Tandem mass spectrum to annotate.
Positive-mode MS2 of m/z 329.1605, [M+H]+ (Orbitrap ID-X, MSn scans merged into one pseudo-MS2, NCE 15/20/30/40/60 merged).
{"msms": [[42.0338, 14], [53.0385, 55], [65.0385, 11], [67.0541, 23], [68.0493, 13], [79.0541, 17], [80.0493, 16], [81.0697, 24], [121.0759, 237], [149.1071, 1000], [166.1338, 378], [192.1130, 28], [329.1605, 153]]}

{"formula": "C17H20N4O3", "rdbe": "10", "groups": "urea, benzene ring, pyrazole", "smiles": "Cn1nc(CNC(=O)Nc2ccc3c(c2)OCO3)c2c1CCCC2"}
